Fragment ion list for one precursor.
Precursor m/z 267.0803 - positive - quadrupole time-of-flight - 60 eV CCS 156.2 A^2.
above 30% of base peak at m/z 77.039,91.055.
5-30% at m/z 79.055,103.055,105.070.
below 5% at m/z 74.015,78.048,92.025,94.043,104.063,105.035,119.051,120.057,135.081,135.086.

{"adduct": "[M+H]+", "formula": "C12H14N2O3S", "groups": "methoxy; benzene ring; pyrazole", "smiles": "COc1cc(S(=O)(=O)n2cccn2)c(C)cc1C"}
